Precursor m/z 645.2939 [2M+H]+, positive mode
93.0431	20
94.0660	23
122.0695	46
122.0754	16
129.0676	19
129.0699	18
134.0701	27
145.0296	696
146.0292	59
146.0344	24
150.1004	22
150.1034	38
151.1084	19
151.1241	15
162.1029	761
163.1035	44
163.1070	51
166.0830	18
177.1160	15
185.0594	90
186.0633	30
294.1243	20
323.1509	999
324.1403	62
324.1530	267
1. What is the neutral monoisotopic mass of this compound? 322.1430
2. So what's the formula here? C18H18N4O2
3. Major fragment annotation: 323.1509 C18H19N4O2+, 162.1029 C9H12N3+, 150.1034 C8H12N3+, 145.0296 C9H5O2+, 122.0695 C6H8N3+
4. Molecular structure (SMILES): O=C(NCc1nnc(C2CC2)n1C1CC1)c1coc2ccccc12
5. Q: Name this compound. N-[(4,5-dicyclopropyl-4H-1,2,4-triazol-3-yl)methyl]-1-benzofuran-3-carboxamide
6. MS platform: Bruker timsTOF Pro 2
7. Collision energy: 60 eV
8. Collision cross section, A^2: 241.9
